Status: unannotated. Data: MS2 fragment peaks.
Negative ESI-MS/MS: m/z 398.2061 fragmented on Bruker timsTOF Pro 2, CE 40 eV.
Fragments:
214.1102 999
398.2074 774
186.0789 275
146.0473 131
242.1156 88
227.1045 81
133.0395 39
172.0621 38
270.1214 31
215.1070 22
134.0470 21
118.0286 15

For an [M-H]- ion, the uncharged species has mass 398.2061 + 1.0073 = 399.2134 Da.
62 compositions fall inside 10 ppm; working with C18H25N9O2 (+0.6 ppm; RDBE 11).
Working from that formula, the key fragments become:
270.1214 C11H12N9-, loss of C7H12O2
214.1102 C11H12N5-, loss of C7H12N4O2
186.0789 C9H8N5-, loss of C9H16N4O2
172.0621 C8H6N5-, loss of C10H18N4O2
146.0473 C6H4N5-, loss of C12H20N4O2
Structural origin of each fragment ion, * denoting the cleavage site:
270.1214 *n1cnc2c(N3CCCC(c4nnn[nH]4)C3)ncnc21
214.1102 *Cn1cnc2c(N3CCCC(*)C3)ncnc21
Formula C18H25N9O2 - structure OCC1(Cn2cnc3c(N4CCCC(c5nnn[nH]5)C4)ncnc32)CCOCC1.
